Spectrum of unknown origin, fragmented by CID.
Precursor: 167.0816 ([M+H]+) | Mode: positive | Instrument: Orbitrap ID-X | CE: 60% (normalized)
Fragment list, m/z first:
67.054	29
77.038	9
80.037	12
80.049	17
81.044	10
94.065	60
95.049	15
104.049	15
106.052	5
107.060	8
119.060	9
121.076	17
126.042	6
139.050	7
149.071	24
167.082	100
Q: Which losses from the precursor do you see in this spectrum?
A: H2O (water) to 149.071, C2H4 (ethylene) to 139.050, CH2O2 (formic acid (or H2O + CO)) to 121.076
Q: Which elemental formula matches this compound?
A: C8H10N2O2
Q: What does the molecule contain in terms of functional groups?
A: carboxylic acid, imidazole
Q: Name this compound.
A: 5H,6H,7H,8H-imidazo[1,5-a]pyridine-1-carboxylic acid
Q: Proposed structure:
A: O=C(O)c1ncn2c1CCCC2
